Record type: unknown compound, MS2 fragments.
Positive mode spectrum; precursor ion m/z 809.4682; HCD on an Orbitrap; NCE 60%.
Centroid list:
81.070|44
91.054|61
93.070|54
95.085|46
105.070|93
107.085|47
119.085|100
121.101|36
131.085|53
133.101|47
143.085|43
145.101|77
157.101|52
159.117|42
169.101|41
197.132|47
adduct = [M+H]+
formula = C43H68O14
class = Terpene glycosides
np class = Terpenoids / Triterpenoids
smiles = CCC(C)C(=O)OC1C(O)C2(COC(C)=O)C(O)CC3(C)C(=CCC4C5(C)CCC(OC6OC(C(=O)O)C(O)C(O)C6O)C(C)(CO)C5CCC43C)C2CC1(C)C
name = Gymnemic acid II
main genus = Gymnema
